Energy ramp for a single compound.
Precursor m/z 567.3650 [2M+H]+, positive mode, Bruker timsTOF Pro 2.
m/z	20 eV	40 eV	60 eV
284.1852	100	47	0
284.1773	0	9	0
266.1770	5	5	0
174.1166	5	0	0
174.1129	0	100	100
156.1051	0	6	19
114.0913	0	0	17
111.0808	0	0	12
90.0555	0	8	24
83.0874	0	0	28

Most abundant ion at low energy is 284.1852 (C15H26NO4+); at high energy it is 174.1129 (C8H16NO3+).
Q: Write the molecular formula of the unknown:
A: C15H25NO4
Q: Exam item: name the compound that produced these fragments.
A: 3-[2-cyclopentyl-N-(oxan-4-yl)acetamido]propanoic acid
Q: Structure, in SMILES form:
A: O=C(O)CCN(C(=O)CC1CCCC1)C1CCOCC1
